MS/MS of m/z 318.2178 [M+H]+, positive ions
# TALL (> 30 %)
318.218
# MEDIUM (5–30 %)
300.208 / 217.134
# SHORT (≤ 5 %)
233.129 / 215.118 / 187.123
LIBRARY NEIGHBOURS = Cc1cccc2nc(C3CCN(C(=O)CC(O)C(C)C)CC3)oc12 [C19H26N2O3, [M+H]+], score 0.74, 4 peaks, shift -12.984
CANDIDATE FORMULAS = C18H27N3O2 (+0.6 ppm), C11H27N9S (-1.5 ppm), C8H25F2N9O2 (+1.9 ppm), C16H32NO3P (-4.6 ppm), C13H27F4N3O (+4.7 ppm); 7 CHNOPSFCl formulas within 5 ppm
FORMULA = C18H27N3O2
RDBE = 7
GROUPS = amide; alcohol; pyridine; piperidine
SMILES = CC(O)c1cccc(N2CCC(C(=O)N3CCCCC3)CC2)n1
INSTRUMENT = Orbitrap ID-X
COLLISION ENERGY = NCE 20
